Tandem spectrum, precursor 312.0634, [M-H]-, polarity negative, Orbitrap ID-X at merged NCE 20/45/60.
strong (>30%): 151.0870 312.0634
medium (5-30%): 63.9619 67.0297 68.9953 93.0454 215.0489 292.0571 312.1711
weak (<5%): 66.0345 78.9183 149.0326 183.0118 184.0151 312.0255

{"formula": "C10H14F3N3O3S", "groups": "sulfonamide, pyrazole, trifluoromethyl", "smiles": "O=S(=O)(NCC(F)(F)F)c1cnn(C2CCOCC2)c1"}
